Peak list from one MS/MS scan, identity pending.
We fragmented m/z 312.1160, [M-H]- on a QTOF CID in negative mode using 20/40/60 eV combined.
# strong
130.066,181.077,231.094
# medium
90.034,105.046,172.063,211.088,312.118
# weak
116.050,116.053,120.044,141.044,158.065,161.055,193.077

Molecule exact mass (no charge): 313.1227
Can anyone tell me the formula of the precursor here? C17H15FN3O2-
Propose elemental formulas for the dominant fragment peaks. 105.046 C6H5N2-
What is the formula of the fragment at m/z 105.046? C6H5N2-
What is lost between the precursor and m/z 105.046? C11H10FNO2
Q: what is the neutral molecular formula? C17H16FN3O2
Unsaturation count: 11
Substructures: amide; benzene ring; pyrazole; aryl fluoride; alkyne
Report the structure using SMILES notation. C#CCNC(=O)C1CCOC1c1cnn(-c2ccccc2F)c1
Compound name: (2S,3S)-2-[1-(2-fluorophenyl)-1H-pyrazol-4-yl]-N-(prop-2-yn-1-yl)oxolane-3-carboxamide
